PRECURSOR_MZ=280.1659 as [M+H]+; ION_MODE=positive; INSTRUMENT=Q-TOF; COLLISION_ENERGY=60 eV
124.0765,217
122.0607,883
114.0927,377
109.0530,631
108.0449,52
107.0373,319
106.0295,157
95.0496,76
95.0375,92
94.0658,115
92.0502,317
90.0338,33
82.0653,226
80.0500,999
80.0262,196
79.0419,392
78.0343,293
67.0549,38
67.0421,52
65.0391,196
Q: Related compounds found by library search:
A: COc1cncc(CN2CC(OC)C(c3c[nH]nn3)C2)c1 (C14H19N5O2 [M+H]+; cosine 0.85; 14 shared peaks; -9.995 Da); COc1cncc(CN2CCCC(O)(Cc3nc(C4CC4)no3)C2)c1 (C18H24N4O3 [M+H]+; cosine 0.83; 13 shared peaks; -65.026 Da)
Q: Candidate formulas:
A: C14H21N3O3 (+1.2 ppm), C9H22ClN7O (+4.3 ppm), C8H22N7O2P (+4.9 ppm); 11 CHNOPSFCl formulas within 10 ppm
Q: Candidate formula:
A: C14H21N3O3
Q: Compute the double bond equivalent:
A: 6
Q: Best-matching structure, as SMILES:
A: N1(Cc2cncc(OC)c2)CCCC1(COC)C(N)=O
